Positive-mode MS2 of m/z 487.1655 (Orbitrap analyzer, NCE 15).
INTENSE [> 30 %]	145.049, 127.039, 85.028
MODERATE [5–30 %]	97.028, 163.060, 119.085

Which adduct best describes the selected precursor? [M+H-H2O]+. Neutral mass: 504.1690. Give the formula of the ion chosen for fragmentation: C18H31O15+. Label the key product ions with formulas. 163.060 C6H11O5+, 145.049 C6H9O4+, 127.039 C6H7O3+, 97.028 C5H5O2+, 85.028 C4H5O2+. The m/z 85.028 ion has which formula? C4H5O2+. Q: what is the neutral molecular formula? C18H32O16. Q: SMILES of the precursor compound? OCC1OC(OC2C(O)C(CO)OC2(CO)OC2OC(CO)C(O)C(O)C2O)C(O)C(O)C1O. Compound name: Melezitose.
